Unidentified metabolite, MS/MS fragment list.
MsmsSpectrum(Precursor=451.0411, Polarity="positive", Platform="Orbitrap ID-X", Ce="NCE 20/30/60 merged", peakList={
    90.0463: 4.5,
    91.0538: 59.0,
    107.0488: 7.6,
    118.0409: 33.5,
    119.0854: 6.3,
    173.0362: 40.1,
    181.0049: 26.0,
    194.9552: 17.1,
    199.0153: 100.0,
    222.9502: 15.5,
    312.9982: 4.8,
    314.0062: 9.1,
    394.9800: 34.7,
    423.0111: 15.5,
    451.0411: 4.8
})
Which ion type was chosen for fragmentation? [M+H]+. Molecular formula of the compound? C19H20BrN2O4P. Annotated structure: CCOP(=O)(Cc1ccc(C(=O)Nc2ccc(Br)cc2C#N)cc1)OCC. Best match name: Ibrolipim.
